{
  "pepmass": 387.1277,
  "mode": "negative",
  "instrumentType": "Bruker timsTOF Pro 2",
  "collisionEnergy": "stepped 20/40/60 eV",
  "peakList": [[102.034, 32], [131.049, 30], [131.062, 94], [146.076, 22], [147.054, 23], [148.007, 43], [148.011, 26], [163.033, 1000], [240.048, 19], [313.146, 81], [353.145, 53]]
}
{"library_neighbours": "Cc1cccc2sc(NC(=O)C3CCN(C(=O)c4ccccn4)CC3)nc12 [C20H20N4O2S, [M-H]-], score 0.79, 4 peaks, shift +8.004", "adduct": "[M-H]-", "neutral_mass": "388.1358", "candidate_formulas": "C22H20N4OS (-2.1 ppm), C16H28ClF2O4P (-8.3 ppm), C15H22F2N6S2 (+8.8 ppm), C17H26FN2O3PS (-9.3 ppm), C15H22FN4O5P (+9.8 ppm); 126 CHNOPSFCl formulas within 10 ppm", "formula": "C22H20N4OS", "fragments": "131.062 C8H7N2-; 102.034 C7H4N-", "smiles": "Cn1c(SCC(=O)NCc2ccc(-c3ccncc3)cc2)nc2ccccc21"}
